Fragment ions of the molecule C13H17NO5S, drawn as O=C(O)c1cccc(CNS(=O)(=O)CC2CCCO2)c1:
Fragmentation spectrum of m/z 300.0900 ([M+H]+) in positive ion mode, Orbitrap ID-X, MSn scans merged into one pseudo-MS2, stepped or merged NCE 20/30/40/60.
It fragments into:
mz	relative abundance	Annotation
135.0440	1.00	C8H7O2+
95.0491	0.24	C6H7O+
77.0385	0.22	C6H5+
79.0541	0.17	C6H7+
62.0184	0.13	C2H6S+
51.0229	0.12	C4H3+
119.0492	0.12	C8H7O+
107.0490	0.10	C7H7O+
65.0385	0.09	C5H5+
89.0385	0.08	C7H5+
67.0541	0.07	C5H7+
91.0541	0.07	C7H7+
79.0210	0.06	C2H7OS+
46.9949	0.03	CH3S+
61.0105	0.03	C2H5S+
134.0601	0.03	C8H8NO+
